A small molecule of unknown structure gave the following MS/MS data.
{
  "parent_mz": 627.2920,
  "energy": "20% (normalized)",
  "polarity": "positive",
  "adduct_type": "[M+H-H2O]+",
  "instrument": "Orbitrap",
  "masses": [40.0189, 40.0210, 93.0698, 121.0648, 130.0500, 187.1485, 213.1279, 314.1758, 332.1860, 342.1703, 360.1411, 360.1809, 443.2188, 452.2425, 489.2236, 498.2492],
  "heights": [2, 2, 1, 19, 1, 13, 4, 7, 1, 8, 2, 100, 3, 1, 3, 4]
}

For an [M+H-H2O]+ ion, the uncharged species has mass 627.2920 + 17.0033 = 644.2953 Da.
5 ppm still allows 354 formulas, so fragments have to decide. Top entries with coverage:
C34H48N2O6S2 -0.1 ppm, 98%
C26H44N8O9S +0.1 ppm, 99%
C29H41ClN10O5 +0.5 ppm, 99%
C32H42F2N6O4S -0.5 ppm, 99%
C33H44N2O11 +1.2 ppm, 99%
Candidate C33H44N2O11 preferred (+1.2 ppm, RDBE 13); candidates such as C26H44N8O9S achieve the same coverage only with more heteroatom kinds.
Interpreting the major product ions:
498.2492 C28H36NO7+, loss of pyroglutamic acid (C5H7NO3)
360.1809 C20H26NO5+, loss of C13H17NO5
342.1703 C20H24NO4+, loss of C13H19NO6
314.1758 C19H24NO3+, loss of C14H19NO7
213.1279 C15H17O+, loss of C18H26N2O9
187.1485 C14H19+, loss of C19H24N2O10
121.0648 C8H9O+, loss of C25H34N2O9
Cleaved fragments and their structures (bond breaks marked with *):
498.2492 *C1C2=C(C(=O)N(C(CCC(=O)O)C(=O)O)C2)C2(C)CCCC(C)(C)C2C1OC(=O)C=CC=CC=CC
360.1809 *C1C2=C(C(=O)N(C(CCC(=O)O)C(=O)O)C2)C2(C)CCCC(C)(C)C2C1*
121.0648 *C(=O)C=CC=CC=CC
Pretty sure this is CC=CC=CC=CC(=O)OC1C(NC(CCC(=O)O)C(=O)O)C2=C(C(=O)N(C(CCC(=O)O)C(=O)O)C2)C2(C)CCCC(C)(C)C12 - formula checks out as C33H44N2O11.
So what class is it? Carboxylic acids and derivatives / Pentacarboxylic acids and derivatives
